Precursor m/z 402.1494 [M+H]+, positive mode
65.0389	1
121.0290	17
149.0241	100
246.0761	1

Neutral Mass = 401.1409
Candidate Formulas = C20H23N3O4S (+3.0 ppm), C16H25FN5O2PS (-7.3 ppm), C17H25Cl2N5O2 (+9.0 ppm); 134 CHNOPSFCl formulas within 10 ppm
Formula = C20H23N3O4S
Fragments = 149.0241 C8H5O3+; 121.0290 C7H5O2+
Smiles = CC(C)(C)c1csc(NC(=O)C2CCCN2C(=O)c2ccc3c(c2)OCO3)n1
Instrument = Bruker timsTOF Pro 2
Collision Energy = 60 eV
Ccs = 201.3
